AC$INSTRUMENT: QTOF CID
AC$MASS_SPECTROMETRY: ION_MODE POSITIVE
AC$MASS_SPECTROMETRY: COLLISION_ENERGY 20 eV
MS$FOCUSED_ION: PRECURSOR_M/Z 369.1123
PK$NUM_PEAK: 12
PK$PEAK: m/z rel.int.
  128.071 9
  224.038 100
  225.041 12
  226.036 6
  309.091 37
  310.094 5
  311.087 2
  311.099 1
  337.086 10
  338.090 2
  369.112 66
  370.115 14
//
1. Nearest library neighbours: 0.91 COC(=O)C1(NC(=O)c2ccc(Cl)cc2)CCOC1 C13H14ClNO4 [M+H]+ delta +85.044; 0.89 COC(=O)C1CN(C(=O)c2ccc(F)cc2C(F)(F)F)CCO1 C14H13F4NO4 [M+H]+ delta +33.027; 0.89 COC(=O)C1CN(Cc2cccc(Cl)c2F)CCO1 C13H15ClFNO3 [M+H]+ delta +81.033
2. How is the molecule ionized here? [M+H]+
3. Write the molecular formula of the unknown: C16H20N2O6S
4. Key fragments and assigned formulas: 337.086 C15H17N2O5S+; 309.091 C14H17N2O4S+; 224.038 C10H10NO3S+; 128.071 C6H10NO2+
5. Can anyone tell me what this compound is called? methyl (2S,4S)-1-[3-(1,1-dioxo-1lambda6,2-thiazolidin-2-yl)benzoyl]-4-hydroxypyrrolidine-2-carboxylate
6. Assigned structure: COC(=O)C1CC(O)CN1C(=O)c1cccc(N2CCCS2(=O)=O)c1
